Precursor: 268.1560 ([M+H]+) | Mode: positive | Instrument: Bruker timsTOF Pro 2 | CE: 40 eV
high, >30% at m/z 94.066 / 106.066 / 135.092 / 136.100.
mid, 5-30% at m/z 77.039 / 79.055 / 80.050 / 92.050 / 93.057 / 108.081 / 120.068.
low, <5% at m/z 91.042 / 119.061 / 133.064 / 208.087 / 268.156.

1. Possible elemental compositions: C15H17N5 (+1.2 ppm), C12H26FNS2 (-1.3 ppm), C7H21N7O2S (+3.7 ppm); 13 CHNOPSFCl formulas within 10 ppm
2. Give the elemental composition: C15H17N5
3. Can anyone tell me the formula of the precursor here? C15H18N5+
4. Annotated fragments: 136.100 C8H12N2+, 135.092 C8H11N2+, 120.068 C7H8N2+, 106.066 C7H8N+, 94.066 C6H8N+
5. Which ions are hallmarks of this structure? 77.039 = phenyl
6. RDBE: 10
7. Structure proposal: c1ccc2[nH]c(NCc3cccc(N(C)C)n3)nc2c1
